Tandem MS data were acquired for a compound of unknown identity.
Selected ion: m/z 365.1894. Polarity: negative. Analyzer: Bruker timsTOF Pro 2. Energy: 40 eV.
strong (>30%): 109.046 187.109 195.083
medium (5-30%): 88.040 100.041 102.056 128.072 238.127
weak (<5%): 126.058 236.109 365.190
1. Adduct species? [M-H]-
2. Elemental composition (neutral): C19H27FN2O4
3. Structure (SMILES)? C(=O)(CC(C)Cc1cccc(F)c1)N1CCOC(CN(C)CC(=O)O)C1
